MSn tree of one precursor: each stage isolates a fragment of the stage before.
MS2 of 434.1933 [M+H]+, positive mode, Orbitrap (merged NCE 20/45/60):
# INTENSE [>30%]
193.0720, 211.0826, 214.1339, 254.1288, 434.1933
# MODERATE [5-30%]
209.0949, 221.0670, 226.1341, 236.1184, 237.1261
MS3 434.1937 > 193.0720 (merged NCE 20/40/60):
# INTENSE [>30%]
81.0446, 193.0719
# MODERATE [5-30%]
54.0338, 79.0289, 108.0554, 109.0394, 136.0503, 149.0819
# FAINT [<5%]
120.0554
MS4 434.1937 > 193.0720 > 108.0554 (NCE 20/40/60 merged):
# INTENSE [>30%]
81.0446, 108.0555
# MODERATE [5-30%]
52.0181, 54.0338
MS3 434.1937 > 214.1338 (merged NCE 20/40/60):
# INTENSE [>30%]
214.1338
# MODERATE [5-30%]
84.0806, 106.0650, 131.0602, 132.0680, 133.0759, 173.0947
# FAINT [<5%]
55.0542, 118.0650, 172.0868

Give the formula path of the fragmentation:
C22H24N7O3+ -(C14H15N3O)-> C8H9N4O2+
C22H24N7O3+ -(C9H8N4O3)-> C13H16N3+
Formula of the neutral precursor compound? C22H23N7O3. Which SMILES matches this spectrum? Cn1c(=O)n(C)c(=O)c2c1ncn2CC(=O)Nc1ccccc1-c1cn2c(n1)CCCC2.
